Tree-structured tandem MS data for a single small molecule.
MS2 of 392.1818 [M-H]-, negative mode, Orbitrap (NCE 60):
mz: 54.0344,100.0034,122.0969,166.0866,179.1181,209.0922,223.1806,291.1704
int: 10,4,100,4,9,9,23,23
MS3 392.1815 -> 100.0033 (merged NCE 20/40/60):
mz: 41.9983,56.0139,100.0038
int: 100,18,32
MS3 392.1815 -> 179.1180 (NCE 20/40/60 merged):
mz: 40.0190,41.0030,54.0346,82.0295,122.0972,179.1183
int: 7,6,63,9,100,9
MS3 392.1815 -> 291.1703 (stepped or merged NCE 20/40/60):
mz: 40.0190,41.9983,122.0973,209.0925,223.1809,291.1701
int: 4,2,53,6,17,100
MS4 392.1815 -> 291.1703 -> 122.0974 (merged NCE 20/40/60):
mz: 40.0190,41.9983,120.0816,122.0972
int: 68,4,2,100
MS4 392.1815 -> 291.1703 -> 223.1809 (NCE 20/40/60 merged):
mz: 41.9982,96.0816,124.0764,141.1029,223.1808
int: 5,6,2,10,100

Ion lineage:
C19H26N3O6- -(C16H24N2O3)-> C3H2NO3-
C19H26N3O6- -(C9H11NO5)-> C10H15N2O-
C19H26N3O6- -(C3H3NO3)-> C16H23N2O3- -(C8H11NO3)-> C8H12N-
C19H26N3O6- -(C3H3NO3)-> C16H23N2O3- -(C3O2)-> C13H23N2O-
FORMULA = C19H27N3O6
SMILES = C(=O)(O)CNC(=O)C1C(=O)N(C2CCCCC2)C(=O)N(C2CCCCC2)C1=O
NAME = Daprodustat
